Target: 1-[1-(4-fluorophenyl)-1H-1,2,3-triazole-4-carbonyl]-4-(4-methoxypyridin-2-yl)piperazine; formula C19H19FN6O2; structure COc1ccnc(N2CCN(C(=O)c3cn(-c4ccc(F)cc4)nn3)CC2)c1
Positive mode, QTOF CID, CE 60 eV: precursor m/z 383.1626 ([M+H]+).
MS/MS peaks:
95.030:33[C6H4F+] 107.030:29 108.045:39 109.046:25[C7H6F+] 122.041:17 134.042:100 135.050:18 136.060:17 137.071:18[C7H9N2O+] 151.088:62 162.036:54 164.052:59
CCS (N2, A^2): 191.2
